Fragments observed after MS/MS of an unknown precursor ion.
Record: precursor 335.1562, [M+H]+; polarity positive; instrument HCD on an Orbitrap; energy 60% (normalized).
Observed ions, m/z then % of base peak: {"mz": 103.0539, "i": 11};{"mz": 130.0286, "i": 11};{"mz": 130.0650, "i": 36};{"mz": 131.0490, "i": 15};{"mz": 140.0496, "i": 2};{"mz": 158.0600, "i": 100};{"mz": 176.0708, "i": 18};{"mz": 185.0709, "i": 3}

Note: [M+H]+ assumed; M = 335.1562 - 1.0073 = 334.1489 Da.
Elemental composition C18H20F2N2O2 (-1.1 ppm, RDBE 9), picked from 26 formulas within 5 ppm.
Fragment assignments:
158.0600 C10H8NO+, loss of C8H13F2NO
130.0650 C9H8N+, loss of C9H13F2NO2
Structural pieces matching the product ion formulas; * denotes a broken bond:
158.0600 *c1[nH]c(=O)c2ccccc2c1C
This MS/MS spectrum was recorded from Cc1c(C(=O)NC2CCC(C(F)F)CC2)[nH]c(=O)c2ccccc12, which has the formula C18H20F2N2O2.
